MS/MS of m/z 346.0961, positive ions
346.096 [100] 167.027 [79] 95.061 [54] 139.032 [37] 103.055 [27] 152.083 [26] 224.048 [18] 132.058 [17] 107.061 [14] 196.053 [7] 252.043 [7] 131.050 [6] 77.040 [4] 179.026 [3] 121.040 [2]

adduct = [M+H]+
neutral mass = 345.0880
candidate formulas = C17H16ClN3O3 (+2.3 ppm), C15H20FNO3S2 (+5.7 ppm), C10H13ClFN9O2 (+6.8 ppm), C10H21ClN3O6P (+9.2 ppm); 84 CHNOPSFCl formulas within 10 ppm
formula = C17H16ClN3O3
diagnostic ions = 77.040 = phenyl
groups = amide, benzene ring, pyridine, aryl chloride
smiles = Clc1ccc2c(c1)C(C(=O)NCC(=O)Nc1cccnc1)CCO2
name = 2-[(6-chloro-3,4-dihydro-2H-1-benzopyran-4-yl)formamido]-N-(pyridin-3-yl)acetamide
instrument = Bruker timsTOF Pro 2
collision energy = 20/40/60 eV combined
ccs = 175.2
